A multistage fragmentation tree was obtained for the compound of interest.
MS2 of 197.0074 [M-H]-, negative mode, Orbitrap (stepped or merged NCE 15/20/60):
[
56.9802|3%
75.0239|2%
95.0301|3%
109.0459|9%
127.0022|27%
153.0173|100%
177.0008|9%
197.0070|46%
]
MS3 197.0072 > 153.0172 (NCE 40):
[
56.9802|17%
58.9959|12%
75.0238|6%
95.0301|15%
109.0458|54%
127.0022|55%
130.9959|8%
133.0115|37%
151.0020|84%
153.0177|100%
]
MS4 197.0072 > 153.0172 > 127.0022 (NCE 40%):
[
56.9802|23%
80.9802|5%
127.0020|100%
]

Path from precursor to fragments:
C9H6FO2S- -(CO2)-> C8H6FS- -(C2H2)-> C6H4FS-
What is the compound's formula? C9H7FO2S
2D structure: c1(F)cccc2c1CC(C(=O)O)S2
